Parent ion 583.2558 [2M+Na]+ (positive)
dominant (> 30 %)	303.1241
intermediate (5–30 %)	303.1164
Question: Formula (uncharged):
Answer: C16H16N4O
Question: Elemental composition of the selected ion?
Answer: C32H32N8NaO2+
Question: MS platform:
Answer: Bruker timsTOF Pro 2
Question: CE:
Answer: stepped 20/40/60 eV
Question: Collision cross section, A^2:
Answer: 233.7
